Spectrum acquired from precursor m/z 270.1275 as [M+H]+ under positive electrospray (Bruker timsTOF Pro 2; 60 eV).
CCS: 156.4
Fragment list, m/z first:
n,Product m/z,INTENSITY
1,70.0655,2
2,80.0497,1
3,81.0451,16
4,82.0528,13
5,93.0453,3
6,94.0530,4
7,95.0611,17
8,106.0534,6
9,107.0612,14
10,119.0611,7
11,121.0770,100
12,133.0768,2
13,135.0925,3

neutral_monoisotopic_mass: 269.1198
Molecular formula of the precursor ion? C12H20N3O2S+
Main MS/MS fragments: 121.0770 C7H9N2+; 95.0611 C5H7N2+; 81.0451 C4H5N2+
Composition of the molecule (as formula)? C12H19N3O2S
Groups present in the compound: sulfonamide, imidazole
Can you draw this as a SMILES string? CN(CC1CCc2nccn2C1)S(=O)(=O)C1CC1
